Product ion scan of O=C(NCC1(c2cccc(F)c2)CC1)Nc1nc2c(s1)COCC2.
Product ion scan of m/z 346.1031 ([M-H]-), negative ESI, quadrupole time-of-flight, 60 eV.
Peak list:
(83.992 27); (125.018 100); (150.996 12)
CCS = 188.2
